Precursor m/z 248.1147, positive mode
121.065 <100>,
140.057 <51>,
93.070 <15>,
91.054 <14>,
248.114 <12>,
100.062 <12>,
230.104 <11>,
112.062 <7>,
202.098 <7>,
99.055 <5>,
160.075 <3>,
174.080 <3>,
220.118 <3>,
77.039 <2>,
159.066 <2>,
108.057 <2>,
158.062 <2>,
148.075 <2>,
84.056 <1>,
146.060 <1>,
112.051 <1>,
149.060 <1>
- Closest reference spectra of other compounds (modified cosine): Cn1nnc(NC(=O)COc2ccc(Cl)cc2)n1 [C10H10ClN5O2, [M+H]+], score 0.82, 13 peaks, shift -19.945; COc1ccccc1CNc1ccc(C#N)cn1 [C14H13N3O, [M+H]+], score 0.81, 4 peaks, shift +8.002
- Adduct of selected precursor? [M+H]+
- Candidate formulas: C11H13N5O2 (+2.0 ppm), C11H21NOS2 (+3.9 ppm), C10H18ClN3O2 (-5.4 ppm); 10 CHNOPSFCl formulas within 10 ppm
- Write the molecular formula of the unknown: C11H13N5O2
- Substructure-indicative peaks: 77.039 = phenyl
- Enter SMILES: C(=O)(COc1ccc(C)cc1)Nc1nnn(C)n1
- Which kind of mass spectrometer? Bruker timsTOF Pro 2
- Energy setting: 20 eV
- CCS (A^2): 158.0
